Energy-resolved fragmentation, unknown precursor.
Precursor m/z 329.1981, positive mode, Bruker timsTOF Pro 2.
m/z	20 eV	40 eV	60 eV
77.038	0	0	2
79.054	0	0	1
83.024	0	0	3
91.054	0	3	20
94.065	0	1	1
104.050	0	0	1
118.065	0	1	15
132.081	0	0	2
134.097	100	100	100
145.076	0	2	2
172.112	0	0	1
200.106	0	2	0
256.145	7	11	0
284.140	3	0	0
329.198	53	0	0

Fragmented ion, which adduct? [M+H]+
Molecular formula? C18H24N4O2
Output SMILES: Cc1noc(C2CCCN(C(=O)C(c3ccccc3)N(C)C)C2)n1
